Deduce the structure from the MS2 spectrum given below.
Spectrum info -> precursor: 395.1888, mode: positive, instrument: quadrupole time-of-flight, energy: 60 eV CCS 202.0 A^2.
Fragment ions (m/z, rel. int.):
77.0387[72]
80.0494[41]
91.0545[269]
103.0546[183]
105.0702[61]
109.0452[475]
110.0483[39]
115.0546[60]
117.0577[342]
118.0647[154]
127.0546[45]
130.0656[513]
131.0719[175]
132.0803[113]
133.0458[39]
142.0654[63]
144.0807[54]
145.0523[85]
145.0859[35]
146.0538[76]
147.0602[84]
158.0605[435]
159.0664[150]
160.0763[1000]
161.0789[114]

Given [M+H]+, one obtains M = 395.1888 - 1.0073 = 394.1815 Da.
formula_candidates=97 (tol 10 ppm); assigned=C22H23FN4O2; error=+2.6 ppm; rdbe=13
Observed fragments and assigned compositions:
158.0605 C10H8NO+, loss of C12H16FN3O
147.0602 C10H8F+, loss of C12H16N4O2
146.0538 C10H7F+, loss of C12H17N4O2
115.0546 C9H7+, loss of C13H17FN4O2
109.0452 C7H6F+, loss of C15H18N4O2; fluorobenzyl
105.0702 C8H9+, loss of C14H15FN4O2
103.0546 C8H7+, loss of C14H17FN4O2
91.0545 C7H7+, loss of C15H17FN4O2; benzyl/tropylium
77.0387 C6H5+, loss of C16H19FN4O2; phenyl
It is 4-[(4-fluorophenyl)methyl]-1-[1-(4-methylphenyl)-1H-1,2,3-triazole-4-carbonyl]piperidin-4-ol, C22H23FN4O2; SMILES string Cc1ccc(-n2cc(C(=O)N3CCC(O)(Cc4ccc(F)cc4)CC3)nn2)cc1.
